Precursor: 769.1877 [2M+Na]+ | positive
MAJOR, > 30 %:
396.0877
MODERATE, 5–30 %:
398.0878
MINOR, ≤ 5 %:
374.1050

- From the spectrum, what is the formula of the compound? C19H19NO5S
- Annotate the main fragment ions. 396.0877 C19H19NNaO5S+
- Tentative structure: O=C(NC1CC(C(=O)O)C1)c1cccc(S(=O)(=O)Cc2ccccc2)c1
- Instrument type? Bruker timsTOF Pro 2
- Collision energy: 20/40/60 eV combined
- CCS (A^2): 261.2
